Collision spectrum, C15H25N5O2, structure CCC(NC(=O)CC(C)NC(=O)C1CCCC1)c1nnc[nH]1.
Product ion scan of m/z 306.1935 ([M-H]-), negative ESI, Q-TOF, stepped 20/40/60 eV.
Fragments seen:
ProductMz,I
84.0459,4
108.0574,46
112.0771,39
125.0832,44
138.0921,4
167.0941,3
193.1096,72
197.1301,14
306.1945,100
CCS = 173.9
